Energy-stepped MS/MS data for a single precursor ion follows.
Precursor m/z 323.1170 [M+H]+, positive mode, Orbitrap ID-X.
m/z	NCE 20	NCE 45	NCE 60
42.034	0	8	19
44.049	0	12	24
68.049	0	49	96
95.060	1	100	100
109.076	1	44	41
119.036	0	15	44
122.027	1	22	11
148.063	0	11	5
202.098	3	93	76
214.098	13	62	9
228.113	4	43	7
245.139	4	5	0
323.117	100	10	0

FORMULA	C14H18N4O3S
SMILES	CS(=O)(=O)NCCn1nc(C2CC2)n(-c2ccccc2)c1=O
